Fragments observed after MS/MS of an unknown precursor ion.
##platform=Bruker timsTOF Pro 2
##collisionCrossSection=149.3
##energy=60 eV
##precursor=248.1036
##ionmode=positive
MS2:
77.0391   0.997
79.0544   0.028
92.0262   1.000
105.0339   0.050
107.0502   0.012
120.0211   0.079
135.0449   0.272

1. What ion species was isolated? [M+H]+
2. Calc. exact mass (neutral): 247.0957
3. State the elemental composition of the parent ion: C12H14N3O3+
4. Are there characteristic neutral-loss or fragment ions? 135.0449 = methylenedioxybenzyl or methoxybenzoyl, 105.0339 = benzoyl, 77.0391 = phenyl
5. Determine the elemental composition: C12H13N3O3
6. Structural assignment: CCc1nonc1NC(=O)c1ccccc1OC
7. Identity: N-(4-ethyl-1,2,5-oxadiazol-3-yl)-2-methoxybenzamide
